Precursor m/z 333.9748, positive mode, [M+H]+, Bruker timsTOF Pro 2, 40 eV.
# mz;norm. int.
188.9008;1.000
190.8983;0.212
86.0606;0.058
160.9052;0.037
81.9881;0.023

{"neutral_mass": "332.9670", "formula": "C11H12BrNO4S", "groups": "carboxylic acid; amide; morpholine; thiophene; aryl bromide", "smiles": "C(=O)(O)CC1COCCN1C(=O)c1csc(Br)c1"}
